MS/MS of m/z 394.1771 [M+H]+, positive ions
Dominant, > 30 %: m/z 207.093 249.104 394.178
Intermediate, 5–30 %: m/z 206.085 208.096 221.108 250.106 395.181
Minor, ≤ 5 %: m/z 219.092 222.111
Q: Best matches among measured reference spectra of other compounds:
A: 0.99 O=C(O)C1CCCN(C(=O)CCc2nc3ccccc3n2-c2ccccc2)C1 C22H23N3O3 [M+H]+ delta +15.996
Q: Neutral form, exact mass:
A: 393.1689
Q: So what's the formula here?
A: C22H23N3O4
Q: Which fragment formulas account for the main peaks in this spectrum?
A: 249.104 C16H13N2O+; 207.093 C14H11N2+; 206.085 C14H10N2+
Q: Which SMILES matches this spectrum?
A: O=C(O)CC1CN(C(=O)CCc2nc3ccccc3n2-c2ccccc2)CCO1
Q: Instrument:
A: Bruker timsTOF Pro 2
Q: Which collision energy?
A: stepped 20/40/60 eV
Q: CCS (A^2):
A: 194.6
